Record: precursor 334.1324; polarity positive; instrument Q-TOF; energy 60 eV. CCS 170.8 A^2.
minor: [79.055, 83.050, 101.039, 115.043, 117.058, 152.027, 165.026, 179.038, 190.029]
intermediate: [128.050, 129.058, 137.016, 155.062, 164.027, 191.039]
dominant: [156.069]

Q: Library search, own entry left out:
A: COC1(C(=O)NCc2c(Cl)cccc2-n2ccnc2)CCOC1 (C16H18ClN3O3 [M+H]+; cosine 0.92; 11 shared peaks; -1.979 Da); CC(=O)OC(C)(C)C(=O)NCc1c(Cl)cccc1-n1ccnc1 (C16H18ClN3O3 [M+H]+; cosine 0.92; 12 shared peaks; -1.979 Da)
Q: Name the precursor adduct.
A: [M+H]+
Q: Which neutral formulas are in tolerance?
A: C17H20ClN3O2 (+2.2 ppm), C10H22F3N5S2 (-5.2 ppm), C12H17F6N3O (-7.4 ppm), C12H22F3NO4S (+8.9 ppm), C10H25ClN3O5P (+9.3 ppm); 59 CHNOPSFCl formulas within 10 ppm
Q: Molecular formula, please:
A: C17H20ClN3O2
Q: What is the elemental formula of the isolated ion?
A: C17H21ClN3O2+
Q: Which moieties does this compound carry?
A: amide; benzene ring; imidazole; aryl chloride
Q: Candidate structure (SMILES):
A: O=C(CCC1CCOC1)NCc1c(Cl)cccc1-n1ccnc1
